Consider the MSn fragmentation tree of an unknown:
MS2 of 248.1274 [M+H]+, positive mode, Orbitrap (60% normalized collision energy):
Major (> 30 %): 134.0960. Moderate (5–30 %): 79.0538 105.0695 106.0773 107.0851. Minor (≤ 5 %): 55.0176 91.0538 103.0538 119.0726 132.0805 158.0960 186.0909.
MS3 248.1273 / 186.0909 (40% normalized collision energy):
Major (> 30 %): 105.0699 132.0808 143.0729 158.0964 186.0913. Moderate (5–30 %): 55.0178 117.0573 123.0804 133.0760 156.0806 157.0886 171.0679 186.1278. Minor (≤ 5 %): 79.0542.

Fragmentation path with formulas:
C14H18NO3+, minus C2H6O2 gives C12H12NO+
{"formula": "C14H17NO3", "smiles": "Cc1ccc(N2CC(C(=O)O)CCC2=O)cc1C"}
